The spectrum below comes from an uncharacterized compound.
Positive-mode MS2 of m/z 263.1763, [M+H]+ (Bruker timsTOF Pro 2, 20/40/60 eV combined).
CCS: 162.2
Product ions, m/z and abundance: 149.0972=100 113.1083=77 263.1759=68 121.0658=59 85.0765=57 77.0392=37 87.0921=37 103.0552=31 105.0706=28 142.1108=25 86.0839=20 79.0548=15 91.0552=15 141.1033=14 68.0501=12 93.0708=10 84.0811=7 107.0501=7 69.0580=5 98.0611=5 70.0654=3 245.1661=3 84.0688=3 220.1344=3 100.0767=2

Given [M+H]+, one obtains M = 263.1763 - 1.0073 = 262.1690 Da.
Entry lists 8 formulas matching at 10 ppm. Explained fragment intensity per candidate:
C15H22N2O2 +3.4 ppm, 100%
C10H23ClN6 +6.7 ppm, 68%
C8H19FN8O +9.3 ppm, 69%
C15H22N2O2 is favoured by the fragmentation data (+3.4 ppm; RDBE 6).
What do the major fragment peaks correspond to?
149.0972 C10H13O+, loss of C5H10N2O
142.1108 C7H14N2O+, loss of C8H9O
121.0658 C8H9O+, loss of C7H14N2O
113.1083 C6H13N2+, loss of C9H10O2
105.0706 C8H9+, loss of C7H14N2O2
103.0552 C8H7+, loss of C7H16N2O2
87.0921 C4H11N2+, loss of C11H12O2
85.0765 C4H9N2+, loss of C11H14O2
77.0392 C6H5+, loss of C9H18N2O2; phenyl
The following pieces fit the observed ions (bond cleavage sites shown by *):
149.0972 *C(C)Oc1ccccc1CC
142.1108 *C(C)C(=O)N1CCNCC1
121.0658 *Oc1ccccc1CC
105.0706 *c1ccccc1CC
These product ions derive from C1CN(C(=O)C(C)Oc2ccccc2CC)CCN1, molecular formula C15H22N2O2.
